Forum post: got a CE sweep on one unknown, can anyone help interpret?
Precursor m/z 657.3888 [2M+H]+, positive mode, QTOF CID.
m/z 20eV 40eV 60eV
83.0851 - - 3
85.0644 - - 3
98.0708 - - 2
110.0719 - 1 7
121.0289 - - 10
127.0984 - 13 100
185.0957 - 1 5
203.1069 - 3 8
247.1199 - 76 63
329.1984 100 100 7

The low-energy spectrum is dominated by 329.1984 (C18H25N4O2+), the high-energy spectrum by 127.0984 (C5H11N4+).
Formula	C18H24N4O2
Smiles	c1(C)nnc(CNC(=O)c2ccccc2OC2CCCCC2)n1C
